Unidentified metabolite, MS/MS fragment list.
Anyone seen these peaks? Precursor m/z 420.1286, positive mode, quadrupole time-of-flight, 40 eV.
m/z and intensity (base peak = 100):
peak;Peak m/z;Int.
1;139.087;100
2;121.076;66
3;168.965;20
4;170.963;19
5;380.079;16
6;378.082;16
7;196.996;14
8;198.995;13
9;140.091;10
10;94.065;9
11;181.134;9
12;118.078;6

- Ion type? [M+H]+
- Top-ranked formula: C20H26BrN3O2
- Please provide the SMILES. CC(Cc1ccc(Br)cc1)NC(=O)C1CCOC1c1cnn(C(C)C)c1
